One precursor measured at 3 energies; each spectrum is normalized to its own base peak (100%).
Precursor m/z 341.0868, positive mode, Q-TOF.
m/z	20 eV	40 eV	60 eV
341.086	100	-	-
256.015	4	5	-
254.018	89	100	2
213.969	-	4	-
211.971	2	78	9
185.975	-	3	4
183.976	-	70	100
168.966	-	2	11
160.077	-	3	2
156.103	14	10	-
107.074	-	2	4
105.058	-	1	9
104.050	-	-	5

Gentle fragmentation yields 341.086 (C15H22BrN2O2+) as the main ion, while stronger fragmentation makes 183.976 (C7H7BrN+) the main ion.
1. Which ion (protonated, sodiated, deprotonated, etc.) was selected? [M+H]+
2. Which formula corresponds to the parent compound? C15H21BrN2O2
3. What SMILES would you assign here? Cc1cc(Br)ccc1NC(=O)CCCN1CCOCC1
4. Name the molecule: N-(4-bromo-2-methylphenyl)-4-(morpholin-4-yl)butanamide
